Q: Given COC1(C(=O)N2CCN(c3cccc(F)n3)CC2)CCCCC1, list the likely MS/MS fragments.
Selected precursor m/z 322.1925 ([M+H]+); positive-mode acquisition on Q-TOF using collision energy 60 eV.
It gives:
S [above 30% of base peak]: 79.056,81.071,139.068
M [5-30%]: 77.040,96.025,113.097,165.083,166.079
CCS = 175.2
